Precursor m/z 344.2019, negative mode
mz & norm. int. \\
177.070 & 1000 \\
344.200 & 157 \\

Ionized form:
[M-H]-
Q: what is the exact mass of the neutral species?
345.2086
Provide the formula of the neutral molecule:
C16H31N3O3S
Fragment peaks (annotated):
177.070 C6H13N2O2S-
From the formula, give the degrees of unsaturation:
3
Key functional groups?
sulfonamide, urea, piperidine
Compound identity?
N-[(4,4-dimethylcyclohexyl)methyl]-4-(sulfamoylmethyl)piperidine-1-carboxamide
Structure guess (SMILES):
CC1(C)CCC(CNC(=O)N2CCC(CS(N)(=O)=O)CC2)CC1
Which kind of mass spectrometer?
Bruker timsTOF Pro 2
Collision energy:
20/40/60 eV combined
Collision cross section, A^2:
196.2
